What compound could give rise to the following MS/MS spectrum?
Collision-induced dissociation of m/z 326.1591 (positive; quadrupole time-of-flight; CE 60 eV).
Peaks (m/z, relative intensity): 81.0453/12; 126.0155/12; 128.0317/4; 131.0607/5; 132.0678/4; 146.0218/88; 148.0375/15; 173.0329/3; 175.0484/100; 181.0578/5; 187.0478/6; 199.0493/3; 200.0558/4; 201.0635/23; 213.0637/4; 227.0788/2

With [M+H]+ as the ion type, we get M = 326.1591 - 1.0073 = 325.1518.
10 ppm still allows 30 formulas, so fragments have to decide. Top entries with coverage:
C10H24N5O5P +1.0 ppm, 96%
C15H18F3N5 +1.2 ppm, 100%
C16H23NO6 -2.2 ppm, 91%
C12H25ClFN5S +4.6 ppm, 97%
C17H19N5O2 -6.3 ppm, 93%
Unlike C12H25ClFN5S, C15H18F3N5 can explain m/z 128.0317, namely as C6H4F2N+.
Formula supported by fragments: C15H18F3N5, +1.2 ppm, RDBE 8.
Formulas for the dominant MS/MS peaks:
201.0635 C9H8F3N2+, loss of C6H11N3
187.0478 C8H6F3N2+, loss of C7H13N3
181.0578 C9H7F2N2+, loss of C6H12FN3
175.0484 C7H6F3N2+, loss of C8H13N3
148.0375 C6H5F3N+, loss of C9H14N4
146.0218 C6H3F3N+, loss of C9H16N4
131.0607 C8H7N2+, loss of C7H12F3N3
126.0155 C6H2F2N+, loss of C9H17FN4
81.0453 C4H5N2+, loss of C11H14F3N3
Parts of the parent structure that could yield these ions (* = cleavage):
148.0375 *c1ccc(C(F)(F)F)cn1
146.0218 *c1ccc(C(F)(F)F)cn1
81.0453 *Cc1cc[nH]n1
Note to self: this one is FC(F)(F)c1ccc(N2CCC(NCc3cc[nH]n3)CC2)nc1, C15H18F3N5.
